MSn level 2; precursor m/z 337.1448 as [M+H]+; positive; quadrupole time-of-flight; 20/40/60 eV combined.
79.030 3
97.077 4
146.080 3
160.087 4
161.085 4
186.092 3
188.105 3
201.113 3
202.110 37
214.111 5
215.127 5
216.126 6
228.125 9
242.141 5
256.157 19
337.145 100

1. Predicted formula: C14H20N6O2S
2. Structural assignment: Cc1cc(C)n(-c2ccc(N3CCC(S(N)(=O)=O)CC3)nn2)n1
3. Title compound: 1-[6-(3,5-dimethyl-1H-pyrazol-1-yl)pyridazin-3-yl]piperidine-4-sulfonamide
